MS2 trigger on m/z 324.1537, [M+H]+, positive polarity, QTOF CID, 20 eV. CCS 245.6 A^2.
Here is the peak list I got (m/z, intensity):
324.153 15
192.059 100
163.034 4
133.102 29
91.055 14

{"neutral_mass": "323.1456", "candidate_formulas": "C14H24F2NO3P (+0.7 ppm), C19H21N3S (+2.5 ppm), C11H17N9O3 (+3.1 ppm), C16H19F2N3O2 (+5.8 ppm), C19H18FN3O (+9.4 ppm); 36 CHNOPSFCl formulas within 10 ppm", "formula": "C19H21N3S", "fragments": "192.059 C9H10N3S+; 163.034 C8H7N2S+; 133.102 C10H13+", "smiles": "CCC(C)(NCc1cnc(-c2cccnc2)s1)c1ccccc1"}
